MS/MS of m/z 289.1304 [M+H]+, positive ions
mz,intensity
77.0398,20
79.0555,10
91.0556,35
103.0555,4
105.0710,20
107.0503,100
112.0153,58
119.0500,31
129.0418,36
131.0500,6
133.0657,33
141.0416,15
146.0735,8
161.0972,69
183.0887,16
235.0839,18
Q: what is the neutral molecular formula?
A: C14H16N4O3
Q: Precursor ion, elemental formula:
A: C14H17N4O3+
Q: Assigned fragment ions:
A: 161.0972 C11H13O+; 112.0153 C3H2N3O2+; 107.0503 C7H7O+
Q: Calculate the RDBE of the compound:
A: 9
Q: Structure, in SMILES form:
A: O=C(NCc1ccccc1OC1CCC1)c1nc(=O)[nH][nH]1
Q: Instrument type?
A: Bruker timsTOF Pro 2
Q: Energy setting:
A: 20/40/60 eV combined
